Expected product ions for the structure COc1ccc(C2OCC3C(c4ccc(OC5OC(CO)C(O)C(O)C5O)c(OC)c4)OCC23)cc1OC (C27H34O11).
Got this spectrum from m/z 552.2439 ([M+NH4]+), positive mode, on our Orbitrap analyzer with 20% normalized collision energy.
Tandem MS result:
| m/z | rel. int. |
|---|---|
| 355.1545 | 100 |
| 337.1440 | 61 |
| 325.1441 | 12 |
| 305.1180 | 7 |
| 285.1129 | 20 |
| 284.1049 | 16 |
| 249.1126 | 82 |
| 235.0969 | 76 |
| 231.1023 | 22 |
| 219.1021 | 53 |
| 205.0864 | 48 |
| 201.0915 | 30 |
| 189.0914 | 84 |
| 187.0756 | 12 |
| 180.0871 | 12 |
| 175.0757 | 64 |
| 151.0756 | 21 |
| 145.0499 | 12 |
| 137.0599 | 41 |
| 85.0284 | 8 |
